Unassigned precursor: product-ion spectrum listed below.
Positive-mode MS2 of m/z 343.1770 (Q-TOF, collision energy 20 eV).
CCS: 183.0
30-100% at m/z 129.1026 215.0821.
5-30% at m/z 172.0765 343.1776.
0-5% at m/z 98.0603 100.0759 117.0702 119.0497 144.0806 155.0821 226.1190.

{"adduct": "[M+H]+", "neutral_mass": "342.1692", "fragments": "215.0821 C12H11N2O2+, 172.0765 C11H10NO+, 129.1026 C6H13N2O+", "formula": "C18H22N4O3", "smiles": "CNC(=O)C1CCN(C(=O)NCc2coc(-c3ccc(C)cc3)n2)C1", "name": "N3-methyl-N1-{[2-(4-methylphenyl)-1,3-oxazol-4-yl]methyl}pyrrolidine-1,3-dicarboxamide"}
